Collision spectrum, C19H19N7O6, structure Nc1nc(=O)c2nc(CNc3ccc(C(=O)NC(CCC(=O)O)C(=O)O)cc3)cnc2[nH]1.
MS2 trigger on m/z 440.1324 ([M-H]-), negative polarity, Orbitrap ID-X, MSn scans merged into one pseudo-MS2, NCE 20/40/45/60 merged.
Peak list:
M/Z        I(rel)
---------------------
41.0142    11
41.9982    5
66.0095    50
92.0502    14
105.0329   4
119.0361   5
128.0349   17
132.0437   100
135.0559   11
136.0399   7
162.0414   6
175.0493   63
177.1027   13
221.0922   22
222.0778   4
267.0989   5
293.0782   5
311.0885   24
396.1414   4
440.1309   46
